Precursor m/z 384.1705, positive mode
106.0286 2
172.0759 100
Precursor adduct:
[M+H]+
Candidate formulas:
C24H21N3O2 (-0.4 ppm), C16H31ClNO5P (+1.0 ppm), C16H23ClFN7O (-1.2 ppm); 43 CHNOPSFCl formulas within 5 ppm
Elemental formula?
C24H21N3O2
Product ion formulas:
172.0759 C11H10NO+
Elucidated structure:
Cc1ccccc1N(Cc1cc2cccc(C)c2[nH]c1=O)C(=O)c1cccnc1
Instrument:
Orbitrap ID-X
Collision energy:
NCE 30%
